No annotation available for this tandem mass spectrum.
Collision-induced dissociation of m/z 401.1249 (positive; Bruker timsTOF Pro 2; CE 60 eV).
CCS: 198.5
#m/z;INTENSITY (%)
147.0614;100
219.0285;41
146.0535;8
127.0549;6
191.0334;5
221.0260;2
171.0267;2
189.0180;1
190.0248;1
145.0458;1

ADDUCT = [M+H]+
NEUTRAL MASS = 400.1169
FRAGMENTS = 219.0285 C12H8FOS+
FORMULA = C20H18F2N4OS
RDBE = 13
SMILES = Cc1cc(C(=O)N2CCN(c3ncc(F)cn3)CC2)sc1-c1ccc(F)cc1
